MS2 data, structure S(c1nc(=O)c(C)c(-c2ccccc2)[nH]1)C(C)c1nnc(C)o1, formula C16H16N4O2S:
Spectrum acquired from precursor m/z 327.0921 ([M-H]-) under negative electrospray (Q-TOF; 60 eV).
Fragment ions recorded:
140.0470:2 140.0507:11 157.0772:2[C10H9N2-] 181.0771:4 183.0560:52[C11H7N2O-] 185.0733:14[C11H9N2O-] 209.0713:100 215.0253:22 215.0304:4[C11H7N2OS-] 217.0384:10 217.0453:50[C11H9N2OS-] 228.0362:3[C12H8N2OS-]
